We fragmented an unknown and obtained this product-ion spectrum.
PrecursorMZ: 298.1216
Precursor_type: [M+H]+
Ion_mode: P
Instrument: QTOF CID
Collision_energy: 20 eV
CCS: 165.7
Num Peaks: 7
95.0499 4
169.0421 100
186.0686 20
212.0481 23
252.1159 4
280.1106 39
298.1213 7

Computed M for [M+H]+: 298.1216 - 1.0073 = 297.1143
Exam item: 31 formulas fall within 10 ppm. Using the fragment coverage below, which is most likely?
C15H20ClNO3 +3.9 ppm, 100%
C14H20NO4P +4.5 ppm, 100%
C9H15N9OS +7.7 ppm, 98%
Although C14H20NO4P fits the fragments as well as C15H20ClNO3 does, the formula is C15H20ClNO3 (+3.9 ppm, RDBE 6).
Which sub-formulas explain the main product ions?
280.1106 C15H19ClNO2+, loss of water (H2O)
252.1159 C14H19ClNO+, loss of CH2O2
212.0481 C10H11ClNO2+, loss of C5H10O
186.0686 C9H13ClNO+, loss of C6H8O2
169.0421 C9H10ClO+, loss of C6H11NO2
95.0499 C6H7O+, loss of C9H14ClNO2
Our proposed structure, COc1ccc(CCNC(=O)C2(O)CCCC2)c(Cl)c1, matches the formula C15H20ClNO3.
